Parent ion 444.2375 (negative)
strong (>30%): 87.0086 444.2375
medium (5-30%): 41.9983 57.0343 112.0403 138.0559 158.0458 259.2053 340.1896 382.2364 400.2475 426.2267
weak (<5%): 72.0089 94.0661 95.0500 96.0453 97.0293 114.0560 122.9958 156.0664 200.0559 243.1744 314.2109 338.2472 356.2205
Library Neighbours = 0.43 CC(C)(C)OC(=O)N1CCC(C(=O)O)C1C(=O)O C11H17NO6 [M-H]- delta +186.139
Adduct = [M-H]-
Formula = C25H35NO6
Fragments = 259.2053 C18H27O-; 138.0559 C7H8NO2-; 87.0086 C3H3O3-
Smiles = CC=C(C)C1C=CC2CC(C)CC(C)C2C1C(O)=C1C(=O)NC(CC(C)(O)C(=O)O)C1=O
Main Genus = Chaetomium
Instrument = Orbitrap ID-X, MSn scans merged into one pseudo-MS2
Collision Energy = stepped or merged NCE 20/30/40/45/60
